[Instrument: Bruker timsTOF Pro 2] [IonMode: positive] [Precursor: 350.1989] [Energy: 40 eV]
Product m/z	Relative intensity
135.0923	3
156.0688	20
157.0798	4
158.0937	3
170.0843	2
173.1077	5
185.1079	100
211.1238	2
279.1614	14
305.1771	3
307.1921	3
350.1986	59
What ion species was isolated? [M+H]+. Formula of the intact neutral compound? C20H23N5O. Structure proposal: C1C(c2cnn(C)c2)C(C(N)=O)CN1c1ccnc2ccc(CC)cc12.
